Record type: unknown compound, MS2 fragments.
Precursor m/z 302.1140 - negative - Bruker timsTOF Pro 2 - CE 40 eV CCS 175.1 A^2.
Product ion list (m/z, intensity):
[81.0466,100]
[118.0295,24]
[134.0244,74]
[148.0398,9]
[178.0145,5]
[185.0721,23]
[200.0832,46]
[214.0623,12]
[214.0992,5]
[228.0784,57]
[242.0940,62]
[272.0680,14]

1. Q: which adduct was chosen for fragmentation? [M-H]-
2. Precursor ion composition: C15H16N3O4-
3. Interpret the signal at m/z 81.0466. C4H5N2-
4. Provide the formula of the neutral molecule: C15H17N3O4
5. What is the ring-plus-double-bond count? 9
6. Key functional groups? carboxylic acid; amide; methoxy; benzene ring; pyrazole
7. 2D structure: CCn1nc(C)cc1C(=O)Nc1ccc(C(=O)O)c(OC)c1
